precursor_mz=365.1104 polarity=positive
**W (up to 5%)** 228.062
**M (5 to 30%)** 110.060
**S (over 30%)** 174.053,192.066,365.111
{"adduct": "[M+H]+", "neutral_mass": "364.1035", "candidate_formulas": "C12H17FN4O8 (+0.2 ppm), C18H15F3N2O3 (-1.0 ppm), C14H19F6O2P (+1.2 ppm), C9H17F4N6O3P (-1.3 ppm), C17H23Cl2FO3 (+6.3 ppm); 131 CHNOPSFCl formulas within 10 ppm", "formula": "C18H15F3N2O3", "smiles": "c1cc(NC(=O)C2CC(=O)N(c3cccc(C(F)(F)F)c3)C2)ccc1O", "name": "N-(4-hydroxyphenyl)-5-oxo-1-[3-(trifluoromethyl)phenyl]pyrrolidine-3-carboxamide", "instrument": "Bruker timsTOF Pro 2", "collision_energy": "20 eV", "ccs": "187.7"}
